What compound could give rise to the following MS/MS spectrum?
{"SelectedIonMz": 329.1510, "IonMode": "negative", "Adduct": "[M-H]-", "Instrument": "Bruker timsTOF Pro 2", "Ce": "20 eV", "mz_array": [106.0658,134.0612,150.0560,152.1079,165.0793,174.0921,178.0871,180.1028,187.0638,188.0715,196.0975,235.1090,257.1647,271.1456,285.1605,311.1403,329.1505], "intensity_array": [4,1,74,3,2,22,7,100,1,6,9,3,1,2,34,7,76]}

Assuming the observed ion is [M-H]-, M is 329.1510 + 1.0073 = 330.1583 Da.
How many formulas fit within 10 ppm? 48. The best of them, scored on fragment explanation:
C18H22N2O4 +1.0 ppm, 99%
C11H22N8O2S -1.1 ppm, 84%
C15H23FN2O5 -2.5 ppm, 84%
C12H23N6O3P +4.1 ppm, 85%
Of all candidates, C18H22N2O4 explains the product ions best (+1.0 ppm, RDBE 9).
Fragment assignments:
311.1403 C18H19N2O3-, loss of water (H2O)
285.1605 C17H21N2O2-, loss of carbon dioxide (CO2)
196.0975 C10H14NO3-, loss of C8H7NO
188.0715 C11H10NO2-, loss of C7H11NO2
180.1028 C10H14NO2-, loss of C8H7NO2
178.0871 C10H12NO2-, loss of C8H9NO2
174.0921 C11H12NO-, loss of C7H9NO3
150.0560 C8H8NO2-, loss of C10H13NO2
106.0658 C7H8N-, loss of C11H13NO4
Give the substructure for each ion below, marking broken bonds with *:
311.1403 *C(=O)CN(C(=O)C1CC(=O)N(C2CCCC2)C1)c1ccccc1
285.1605 *CN(C(=O)C1CC(=O)N(C2CCCC2)C1)c1ccccc1
180.1028 *C(=O)C1CC(=O)N(C2CCCC2)C1
178.0871 *C(=O)C1CC(=O)N(C2CCCC2)C1
Output: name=2-[1-(1-cyclopentyl-5-oxopyrrolidin-3-yl)-N-phenylformamido]acetic acid; formula=C18H22N2O4; smiles=O=C(O)CN(C(=O)C1CC(=O)N(C2CCCC2)C1)c1ccccc1
